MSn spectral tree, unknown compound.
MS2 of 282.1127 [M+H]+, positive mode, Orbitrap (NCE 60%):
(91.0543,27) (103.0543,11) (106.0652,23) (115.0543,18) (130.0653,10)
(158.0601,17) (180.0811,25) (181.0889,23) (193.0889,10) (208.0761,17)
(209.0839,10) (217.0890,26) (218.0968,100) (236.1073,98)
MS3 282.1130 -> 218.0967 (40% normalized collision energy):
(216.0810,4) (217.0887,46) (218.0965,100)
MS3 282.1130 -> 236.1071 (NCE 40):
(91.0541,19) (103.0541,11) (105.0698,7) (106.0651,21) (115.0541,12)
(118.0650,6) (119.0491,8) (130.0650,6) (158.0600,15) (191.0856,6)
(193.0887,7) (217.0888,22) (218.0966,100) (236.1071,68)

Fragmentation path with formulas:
C17H16NO3+ -(CH4O3)-> C16H12N+
C17H16NO3+ -(CH2O2)-> C16H14NO+
Q: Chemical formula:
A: C17H15NO3
Q: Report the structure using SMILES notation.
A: CC(C(=O)O)c1ccc(N2Cc3ccccc3C2=O)cc1
Q: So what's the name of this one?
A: indoprofen
